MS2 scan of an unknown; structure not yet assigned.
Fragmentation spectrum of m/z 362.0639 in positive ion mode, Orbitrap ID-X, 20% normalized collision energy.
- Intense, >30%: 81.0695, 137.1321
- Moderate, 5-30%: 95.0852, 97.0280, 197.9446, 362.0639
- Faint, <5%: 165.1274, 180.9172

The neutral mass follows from [M+H]+ as 362.0639 - 1.0073 = 361.0566 Da.
Taking C15H20ClNO3S2 from the 63 candidates at 5 ppm (-1.9 ppm error, RDBE 6).
Assign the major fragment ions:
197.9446 C4H5ClNO2S2+, loss of C11H16O
180.9172 C4H2ClO2S2+, loss of C11H19NO
137.1321 C10H17+, loss of C5H4ClNO3S2
95.0852 C7H11+, loss of C8H10ClNO3S2
81.0695 C6H9+, loss of C9H12ClNO3S2
Interpreted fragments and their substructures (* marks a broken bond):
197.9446 *NS(=O)(=O)c1sccc1Cl
180.9172 *S(=O)(=O)c1sccc1Cl
137.1321 *C1CCC2CCCCC2C1
81.0695 *C1CCCCC1*
Structure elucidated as O=C(NS(=O)(=O)c1sccc1Cl)C1CCC2CCCCC2C1; its formula is C15H20ClNO3S2.
